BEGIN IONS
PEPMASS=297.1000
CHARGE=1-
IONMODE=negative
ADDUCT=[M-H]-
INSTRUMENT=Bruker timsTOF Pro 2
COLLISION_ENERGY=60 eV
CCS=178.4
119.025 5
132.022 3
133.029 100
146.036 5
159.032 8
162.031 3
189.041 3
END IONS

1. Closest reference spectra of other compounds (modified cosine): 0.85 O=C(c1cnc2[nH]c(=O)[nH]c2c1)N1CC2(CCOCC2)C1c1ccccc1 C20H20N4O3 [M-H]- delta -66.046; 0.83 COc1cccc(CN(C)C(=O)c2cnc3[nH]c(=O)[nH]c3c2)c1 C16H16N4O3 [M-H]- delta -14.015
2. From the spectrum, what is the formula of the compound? C15H14N4O3
3. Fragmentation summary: 189.041 C8H5N4O2-; 162.031 C7H4N3O2-; 159.032 C7H3N4O-; 146.036 C7H4N3O-; 133.029 C8H5O2-; 119.025 C6H3N2O-
4. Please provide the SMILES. o1ccc(CC2CN(C(=O)c3cnc4[nH]c(=O)[nH]c4c3)C2)c1
